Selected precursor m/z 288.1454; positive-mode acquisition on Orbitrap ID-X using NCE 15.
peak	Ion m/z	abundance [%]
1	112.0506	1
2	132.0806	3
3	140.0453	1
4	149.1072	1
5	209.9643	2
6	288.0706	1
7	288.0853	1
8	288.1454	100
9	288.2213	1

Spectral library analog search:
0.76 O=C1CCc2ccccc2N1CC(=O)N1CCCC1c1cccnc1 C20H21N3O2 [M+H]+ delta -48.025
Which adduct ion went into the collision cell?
[M+H]+
Empirical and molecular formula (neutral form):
C14H17N5O2
Fragmentation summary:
132.0806 C9H10N+
Identify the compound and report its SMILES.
Cn1cnn(CC(=O)N2CCCC2c2cccnc2)c1=O
